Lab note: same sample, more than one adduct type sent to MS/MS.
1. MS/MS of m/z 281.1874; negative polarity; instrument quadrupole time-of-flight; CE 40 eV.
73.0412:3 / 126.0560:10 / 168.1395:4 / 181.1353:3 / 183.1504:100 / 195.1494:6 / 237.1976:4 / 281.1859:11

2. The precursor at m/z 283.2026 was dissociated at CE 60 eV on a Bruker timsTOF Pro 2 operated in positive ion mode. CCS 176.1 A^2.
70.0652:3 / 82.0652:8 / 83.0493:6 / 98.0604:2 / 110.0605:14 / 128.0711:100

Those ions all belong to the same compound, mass 282.1947 from 281.1874 as [M-H]-; 282.1953 from 283.2026 as [M+H]+.
{"formula": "C15H26N2O3", "fragments": "from the [M+H]+ precursor, 128.0711 C6H10NO2+; 110.0605 C6H8NO+; 83.0493 C5H7O+; 82.0652 C5H8N+", "name": "1-{[(2,3-dimethylcyclohexyl)carbamoyl]methyl}pyrrolidine-3-carboxylic acid", "smiles": "N(C(=O)CN1CCC(C(=O)O)C1)C1CCCC(C)C1C"}
